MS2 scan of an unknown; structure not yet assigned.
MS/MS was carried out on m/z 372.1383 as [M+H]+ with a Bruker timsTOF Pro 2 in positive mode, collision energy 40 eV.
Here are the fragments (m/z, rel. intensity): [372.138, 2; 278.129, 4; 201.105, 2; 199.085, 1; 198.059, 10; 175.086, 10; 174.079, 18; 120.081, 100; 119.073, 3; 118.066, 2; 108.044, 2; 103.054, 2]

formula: C19H21N3O3S
smiles: CC(Nc1ccc2oc(C3CC3)nc2c1)c1ccc(NS(C)(=O)=O)cc1
